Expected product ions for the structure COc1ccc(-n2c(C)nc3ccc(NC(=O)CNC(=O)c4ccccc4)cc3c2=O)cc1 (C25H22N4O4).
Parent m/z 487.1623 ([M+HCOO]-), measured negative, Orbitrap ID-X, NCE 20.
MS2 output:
strong (>30%): 441.1558
medium (5-30%): 160.0395 280.1082
